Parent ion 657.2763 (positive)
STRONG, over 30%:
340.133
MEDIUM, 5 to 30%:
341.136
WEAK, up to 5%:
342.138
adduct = [2M+Na]+
formula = C18H20FNO3
instrument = Bruker timsTOF Pro 2
collision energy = 40 eV
ccs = 256.7
